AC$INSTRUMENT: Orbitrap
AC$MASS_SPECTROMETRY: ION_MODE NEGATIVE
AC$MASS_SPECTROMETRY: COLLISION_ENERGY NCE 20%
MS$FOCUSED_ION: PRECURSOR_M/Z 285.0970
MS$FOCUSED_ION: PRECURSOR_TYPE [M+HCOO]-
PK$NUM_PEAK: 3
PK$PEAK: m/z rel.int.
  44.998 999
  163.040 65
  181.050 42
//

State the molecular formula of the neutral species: C12H16O5
Enter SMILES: O=C1C=C(C2OC2C(C)(C)O)C(O)C2OC12C
Which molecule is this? Acremine I
